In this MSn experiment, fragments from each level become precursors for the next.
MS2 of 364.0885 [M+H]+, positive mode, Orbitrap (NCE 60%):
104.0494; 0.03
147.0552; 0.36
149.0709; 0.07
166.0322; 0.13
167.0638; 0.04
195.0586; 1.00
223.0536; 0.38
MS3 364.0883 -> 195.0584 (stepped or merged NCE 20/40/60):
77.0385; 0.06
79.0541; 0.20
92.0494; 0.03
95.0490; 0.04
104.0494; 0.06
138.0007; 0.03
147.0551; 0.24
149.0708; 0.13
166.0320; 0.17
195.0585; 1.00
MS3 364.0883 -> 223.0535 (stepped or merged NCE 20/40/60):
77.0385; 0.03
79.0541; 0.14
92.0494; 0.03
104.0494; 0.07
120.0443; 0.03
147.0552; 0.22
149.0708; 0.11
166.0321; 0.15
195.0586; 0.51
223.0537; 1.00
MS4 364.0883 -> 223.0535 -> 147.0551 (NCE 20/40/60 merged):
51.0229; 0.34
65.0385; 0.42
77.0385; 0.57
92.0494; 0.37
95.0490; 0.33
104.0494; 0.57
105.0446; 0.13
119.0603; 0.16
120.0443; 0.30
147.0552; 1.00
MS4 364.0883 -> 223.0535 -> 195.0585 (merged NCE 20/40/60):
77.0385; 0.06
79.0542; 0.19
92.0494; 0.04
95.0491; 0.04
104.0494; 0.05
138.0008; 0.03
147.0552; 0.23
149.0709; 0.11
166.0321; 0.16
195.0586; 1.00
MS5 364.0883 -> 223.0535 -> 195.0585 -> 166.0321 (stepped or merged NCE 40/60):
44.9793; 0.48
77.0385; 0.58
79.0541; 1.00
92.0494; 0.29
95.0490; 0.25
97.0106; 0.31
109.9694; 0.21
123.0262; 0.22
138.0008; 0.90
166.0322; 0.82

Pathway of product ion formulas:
C17H19ClN3O2S+ -(C8H8ClNO)-> C9H11N2OS+
C17H19ClN3O2S+ -(C7H8ClN)-> C10H11N2O2S+ -(C2H4OS)-> C8H7N2O+
C17H19ClN3O2S+ -(C7H8ClN)-> C10H11N2O2S+ -(CO)-> C9H11N2OS+ -(CH3N)-> C8H8NOS+
Which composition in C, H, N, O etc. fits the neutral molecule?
C17H18ClN3O2S
Inferred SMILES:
Cc1c(Cl)cccc1NC(=O)CSc1nc(=O)[nH]c2c1CCCC2
